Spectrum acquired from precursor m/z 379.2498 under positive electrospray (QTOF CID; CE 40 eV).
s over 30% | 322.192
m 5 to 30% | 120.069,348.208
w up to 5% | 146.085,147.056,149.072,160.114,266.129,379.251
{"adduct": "[M+H]+", "formula": "C23H30N4O", "precursor_ion": "C23H31N4O+", "fragments": "348.208 C22H26N3O+, 322.192 C20H24N3O+, 266.129 C16H16N3O+, 160.114 C11H14N+, 120.069 C7H8N2+", "smiles": "CN1CCN(c2cc(C(=O)N3CCc4cc(C(C)(C)C)ccc43)ccn2)CC1"}
